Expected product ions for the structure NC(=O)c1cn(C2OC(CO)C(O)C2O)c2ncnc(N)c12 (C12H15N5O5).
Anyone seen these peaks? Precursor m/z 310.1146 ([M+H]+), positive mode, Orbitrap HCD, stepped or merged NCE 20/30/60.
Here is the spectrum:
178.072; I=100
161.046; I=46
179.056; I=41
310.115; I=16
